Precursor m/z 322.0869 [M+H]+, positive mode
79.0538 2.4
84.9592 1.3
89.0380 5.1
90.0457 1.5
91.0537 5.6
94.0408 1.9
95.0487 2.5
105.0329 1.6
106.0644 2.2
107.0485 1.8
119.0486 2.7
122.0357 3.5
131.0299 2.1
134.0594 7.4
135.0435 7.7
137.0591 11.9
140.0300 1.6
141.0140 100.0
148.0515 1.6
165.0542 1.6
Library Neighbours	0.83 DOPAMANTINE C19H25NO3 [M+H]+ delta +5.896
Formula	C16H13F2NO4
Precursor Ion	C16H14F2NO4+
Fragments	137.0591 C8H9O2+; 135.0435 C8H7O2+; 134.0594 C8H8NO+
Diagnostic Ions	135.0435 = methylenedioxybenzyl or methoxybenzoyl; 91.0537 = benzyl/tropylium
Groups	carboxylic acid, amide, methoxy, benzene ring, aryl fluoride
Name	4-{[(2,5-difluorophenyl)formamido]methyl}-2-methoxybenzoic acid
Smiles	COc1cc(CNC(=O)c2cc(F)ccc2F)ccc1C(=O)O
Instrument	Orbitrap ID-X
Collision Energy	60% (normalized)
